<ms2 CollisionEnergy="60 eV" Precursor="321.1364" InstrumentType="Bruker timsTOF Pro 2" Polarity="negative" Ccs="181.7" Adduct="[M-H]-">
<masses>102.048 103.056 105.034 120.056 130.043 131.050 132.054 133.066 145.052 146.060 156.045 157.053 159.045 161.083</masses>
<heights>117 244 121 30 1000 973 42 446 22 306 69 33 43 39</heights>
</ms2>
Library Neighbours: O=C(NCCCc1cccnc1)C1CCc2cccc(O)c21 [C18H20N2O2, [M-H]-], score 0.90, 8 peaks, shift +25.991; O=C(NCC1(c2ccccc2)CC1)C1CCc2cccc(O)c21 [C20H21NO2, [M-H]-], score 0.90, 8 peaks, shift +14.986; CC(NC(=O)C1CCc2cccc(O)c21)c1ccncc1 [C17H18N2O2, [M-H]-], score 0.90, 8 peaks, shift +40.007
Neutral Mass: 322.1430
Formula: C18H18N4O2
Smiles: Cc1nn(C)c2ncc(NC(=O)C3CCc4cccc(O)c43)cc12
